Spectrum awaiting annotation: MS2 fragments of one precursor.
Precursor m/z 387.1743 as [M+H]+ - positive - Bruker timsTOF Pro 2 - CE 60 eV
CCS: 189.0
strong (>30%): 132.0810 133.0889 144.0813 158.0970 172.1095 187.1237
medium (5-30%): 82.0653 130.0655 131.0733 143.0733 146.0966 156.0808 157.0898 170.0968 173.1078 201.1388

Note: [M+H]+ assumed; M = 387.1743 - 1.0073 = 386.1670 Da.
Of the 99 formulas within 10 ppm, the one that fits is C21H26N2O3S (+1.6 ppm, RDBE 10).
Fragment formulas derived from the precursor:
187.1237 C12H15N2+, loss of C9H12O3S
158.0970 C11H12N+, loss of C10H15NO3S
146.0966 C10H12N+, loss of C11H15NO3S
144.0813 C10H10N+, loss of C11H17NO3S
143.0733 C10H9N+, loss of C11H18NO3S
133.0889 C9H11N+, loss of C12H16NO3S
132.0810 C9H10N+, loss of C12H17NO3S
Output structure COc1ccc(C)cc1S(=O)(=O)N1c2ccc(C)cc2C2CN(C)CCC21, formula C21H26N2O3S.
